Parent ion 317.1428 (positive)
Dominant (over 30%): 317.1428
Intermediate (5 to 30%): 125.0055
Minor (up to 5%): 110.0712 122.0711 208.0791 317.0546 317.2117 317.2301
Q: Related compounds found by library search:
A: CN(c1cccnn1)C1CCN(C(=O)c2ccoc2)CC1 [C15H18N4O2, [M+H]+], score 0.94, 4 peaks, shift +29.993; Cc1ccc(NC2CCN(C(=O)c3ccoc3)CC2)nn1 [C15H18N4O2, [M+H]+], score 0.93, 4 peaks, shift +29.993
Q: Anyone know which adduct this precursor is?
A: [M+H]+
Q: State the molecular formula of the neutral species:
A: C16H20N4OS
Q: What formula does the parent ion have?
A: C16H21N4OS+
Q: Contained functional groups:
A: amide; piperidine; thiophene; pyrimidine
Q: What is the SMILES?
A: Cc1csc(C(=O)N2CCC(Nc3cc(C)ncn3)CC2)c1
Q: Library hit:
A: 6-methyl-N-[1-(4-methylthiophene-2-carbonyl)piperidin-4-yl]pyrimidin-4-amine
Q: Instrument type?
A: Orbitrap ID-X
Q: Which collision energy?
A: 20% (normalized)
